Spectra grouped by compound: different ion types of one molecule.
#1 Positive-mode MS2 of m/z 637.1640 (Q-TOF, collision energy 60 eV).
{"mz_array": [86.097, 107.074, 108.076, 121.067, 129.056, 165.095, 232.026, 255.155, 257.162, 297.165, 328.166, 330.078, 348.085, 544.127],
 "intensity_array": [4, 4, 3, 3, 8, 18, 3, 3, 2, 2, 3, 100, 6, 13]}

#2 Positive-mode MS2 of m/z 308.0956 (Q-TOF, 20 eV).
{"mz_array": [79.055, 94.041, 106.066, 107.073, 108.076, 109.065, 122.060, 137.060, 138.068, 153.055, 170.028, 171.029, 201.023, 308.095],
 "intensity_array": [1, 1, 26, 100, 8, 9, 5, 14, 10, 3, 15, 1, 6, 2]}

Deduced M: 307.0874 from 637.1640 as [2M+Na]+, 307.0883 from 308.0956 as [M+H]+.
1. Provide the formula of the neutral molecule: C15H17NO4S
2. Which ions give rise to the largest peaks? from the [M+H]+ precursor, 170.028 C7H8NO2S+, 138.068 C8H10O2+, 137.060 C8H9O2+, 107.073 C7H9N+, 106.066 C7H8N+
3. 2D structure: COc1ccc(OC)c(S(=O)(=O)Nc2ccccc2C)c1
